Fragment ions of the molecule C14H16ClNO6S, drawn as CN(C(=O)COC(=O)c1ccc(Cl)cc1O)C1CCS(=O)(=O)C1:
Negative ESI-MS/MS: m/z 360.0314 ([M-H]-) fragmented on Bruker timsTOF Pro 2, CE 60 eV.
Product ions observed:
Tall (over 30%): 126.9954 | Medium (5 to 30%): 154.9907, 170.9850, 184.0162, 63.9626, 78.9861 | Short (up to 5%): 166.9891, 75.0085, 91.0184
CCS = 175.7
